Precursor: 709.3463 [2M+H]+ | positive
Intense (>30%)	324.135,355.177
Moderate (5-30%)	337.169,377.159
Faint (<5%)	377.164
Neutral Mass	354.1692
Formula	C19H22N4O3
Precursor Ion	C38H45N8O6+
Smiles	CNC(=O)c1ccc(CNC(=O)NCc2ccc(C(=O)NC)cc2)cc1
Instrument	Bruker timsTOF Pro 2
Collision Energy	40 eV
Ccs	248.2
